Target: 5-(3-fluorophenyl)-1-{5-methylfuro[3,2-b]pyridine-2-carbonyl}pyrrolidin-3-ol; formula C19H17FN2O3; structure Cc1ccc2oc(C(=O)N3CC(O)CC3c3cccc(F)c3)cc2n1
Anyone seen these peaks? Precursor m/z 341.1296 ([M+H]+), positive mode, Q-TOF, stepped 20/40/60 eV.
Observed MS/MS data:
strong (>30%): 134.0606 341.1314
medium (5-30%): 104.0501 106.0657 133.0527 162.0577 219.0770
weak (<5%): 77.0394
Collision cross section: 178.7
